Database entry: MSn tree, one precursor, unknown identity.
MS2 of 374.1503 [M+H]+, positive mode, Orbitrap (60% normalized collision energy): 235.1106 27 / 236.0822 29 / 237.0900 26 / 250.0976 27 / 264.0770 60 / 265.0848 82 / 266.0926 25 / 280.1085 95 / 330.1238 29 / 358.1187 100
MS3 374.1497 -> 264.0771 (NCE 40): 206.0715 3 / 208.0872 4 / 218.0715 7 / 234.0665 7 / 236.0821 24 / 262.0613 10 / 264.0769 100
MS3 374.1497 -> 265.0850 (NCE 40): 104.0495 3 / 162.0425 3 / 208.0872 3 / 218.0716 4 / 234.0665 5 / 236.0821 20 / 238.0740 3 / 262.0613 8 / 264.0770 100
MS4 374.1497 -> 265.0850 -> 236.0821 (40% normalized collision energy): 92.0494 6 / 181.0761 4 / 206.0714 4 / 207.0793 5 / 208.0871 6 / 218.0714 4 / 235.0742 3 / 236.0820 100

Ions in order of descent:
C22H20N3O3+ -(C7H10O)-> C15H10N3O2+
Formula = C22H19N3O3
Class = Diphenylethers
Smiles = COc1cc2ncnc(Nc3ccc(Oc4ccccc4)cc3)c2cc1OC
